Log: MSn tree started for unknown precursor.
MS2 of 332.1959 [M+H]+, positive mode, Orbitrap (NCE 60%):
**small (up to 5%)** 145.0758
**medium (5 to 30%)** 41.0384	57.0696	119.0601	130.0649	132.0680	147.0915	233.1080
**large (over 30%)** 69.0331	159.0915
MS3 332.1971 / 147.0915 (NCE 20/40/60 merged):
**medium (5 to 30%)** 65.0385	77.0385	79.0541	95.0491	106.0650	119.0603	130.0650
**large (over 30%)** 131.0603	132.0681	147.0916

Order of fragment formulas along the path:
C18H26N3O3+, minus C9H15NO3 gives C9H11N2+
1. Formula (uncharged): C18H25N3O3
2. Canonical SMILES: CC(C)(C)OC(=O)N1CC(Nc2ccccc2NC(=O)C2CC2)C1
